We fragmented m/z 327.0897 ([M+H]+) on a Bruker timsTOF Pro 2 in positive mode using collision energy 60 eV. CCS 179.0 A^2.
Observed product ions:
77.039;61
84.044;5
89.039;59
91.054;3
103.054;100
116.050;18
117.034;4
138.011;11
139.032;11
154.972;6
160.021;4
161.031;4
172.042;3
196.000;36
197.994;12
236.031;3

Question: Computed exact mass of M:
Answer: 326.0822
Question: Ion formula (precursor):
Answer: C18H16ClN2O2+
Question: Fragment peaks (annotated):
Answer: 139.032 C8H8Cl+, 116.050 C8H6N+, 103.054 C8H7+, 89.039 C7H5+, 77.039 C6H5+
Question: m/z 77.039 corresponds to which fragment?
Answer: C6H5+
Question: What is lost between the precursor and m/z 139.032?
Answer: C10H8N2O2
Question: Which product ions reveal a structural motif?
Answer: 91.054 = benzyl/tropylium; 77.039 = phenyl
Question: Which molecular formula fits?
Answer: C18H15ClN2O2
Question: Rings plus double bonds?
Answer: 12
Question: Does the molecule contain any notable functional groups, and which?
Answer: amide; benzene ring; aryl chloride
Question: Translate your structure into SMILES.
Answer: N(CCc1ccc(Cl)cc1)C(=O)c1ccc(-c2cnco2)cc1
